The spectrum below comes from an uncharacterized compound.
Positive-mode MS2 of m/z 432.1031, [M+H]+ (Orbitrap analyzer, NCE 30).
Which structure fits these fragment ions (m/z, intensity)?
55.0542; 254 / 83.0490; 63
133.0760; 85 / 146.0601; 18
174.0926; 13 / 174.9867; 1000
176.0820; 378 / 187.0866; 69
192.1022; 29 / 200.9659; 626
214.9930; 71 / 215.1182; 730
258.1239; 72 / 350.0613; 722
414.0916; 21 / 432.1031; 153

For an [M+H]+ ion, the uncharged species has mass 432.1031 - 1.0073 = 431.0958 Da.
The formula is C19H22BrN5O2 (+0.3 ppm, RDBE 11).
Product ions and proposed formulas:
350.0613 C14H17BrN5O+, loss of C5H6O
215.1182 C13H15N2O+, loss of C6H8BrN3O
200.9659 C6H6BrN2O+, loss of C13H17N3O
176.0820 C9H10N3O+, loss of C10H13BrN2O
174.9867 C5H8BrN2+, loss of C14H15N3O2
133.0760 C8H9N2+, loss of C11H14BrN3O2
55.0542 C4H7+, loss of C15H16BrN5O2
Cleaved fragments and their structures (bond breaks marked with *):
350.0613 *Nc1cccc(C(C)=NNC(=O)c2c(Br)c(C)nn2C)c1
215.1182 *N=C(C)c1cccc(NC(=O)C2CCC2)c1
200.9659 *C(=O)c1c(Br)c(C)nn1C
174.9867 *c1c(Br)c(C)nn1C
Annotation: CC(=NNC(=O)c1c(Br)c(C)nn1C)c1cccc(NC(=O)C2CCC2)c1, C19H22BrN5O2
